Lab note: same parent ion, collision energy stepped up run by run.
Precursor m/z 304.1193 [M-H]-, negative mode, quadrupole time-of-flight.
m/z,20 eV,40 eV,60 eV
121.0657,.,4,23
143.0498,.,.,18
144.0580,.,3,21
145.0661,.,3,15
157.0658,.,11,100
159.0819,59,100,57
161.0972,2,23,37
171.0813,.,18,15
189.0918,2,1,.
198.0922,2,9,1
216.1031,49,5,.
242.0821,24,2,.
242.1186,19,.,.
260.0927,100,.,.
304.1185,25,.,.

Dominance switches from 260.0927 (C14H14NO4-) to 157.0658 (C11H9O-) across the collision energy range.
{"fragments": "260.0927 C14H14NO4-, 242.1186 C15H16NO2-, 242.0821 C14H12NO3-, 216.1031 C13H14NO2-, 171.0813 C12H11O-, 161.0972 C11H13O-, 159.0819 C11H11O-, 157.0658 C11H9O-", "formula": "C16H19NO5", "smiles": "Cc1ccc(C)c2c(C)c(C(=O)NC(C(=O)O)C(C)O)oc12", "name": "(2S,3R)-3-hydroxy-2-[(3,4,7-trimethyl-1-benzofuran-2-yl)formamido]butanoic acid"}
